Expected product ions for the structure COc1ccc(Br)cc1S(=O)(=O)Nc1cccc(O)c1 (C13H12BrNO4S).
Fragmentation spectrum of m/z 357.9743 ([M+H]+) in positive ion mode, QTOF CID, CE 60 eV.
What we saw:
BIG PEAKS, 30-100%: 109.0534 [C6H7NO+]. MID-SIZE PEAKS, 5-30%: 80.0501 [C5H6N+]; 81.0575 [C5H7N+]; 78.0452 [C6H6+]; 108.0452 [C6H6NO+]; 96.0476. SMALL PEAKS, 0-5%: 124.0402; 76.0306 [C6H4+].
CCS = 168.7
